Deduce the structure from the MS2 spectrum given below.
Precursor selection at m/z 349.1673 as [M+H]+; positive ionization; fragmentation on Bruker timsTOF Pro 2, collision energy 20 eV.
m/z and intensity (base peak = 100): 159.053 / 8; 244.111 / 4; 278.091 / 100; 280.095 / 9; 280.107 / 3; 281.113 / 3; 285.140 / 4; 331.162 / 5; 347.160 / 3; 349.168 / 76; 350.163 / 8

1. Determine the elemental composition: C20H20N4O2
2. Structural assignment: C1CCN(Cc2ccccc2NC(=O)c2n[nH]c3ccccc3c2=O)C1
